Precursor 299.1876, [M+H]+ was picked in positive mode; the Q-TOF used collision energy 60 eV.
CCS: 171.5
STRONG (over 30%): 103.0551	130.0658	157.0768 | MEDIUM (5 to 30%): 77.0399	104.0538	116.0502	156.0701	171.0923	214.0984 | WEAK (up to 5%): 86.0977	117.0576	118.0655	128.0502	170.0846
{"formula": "C17H22N4O", "smiles": "Cc1nccn1-c1ccccc1CNC(=O)N1CCCCC1"}
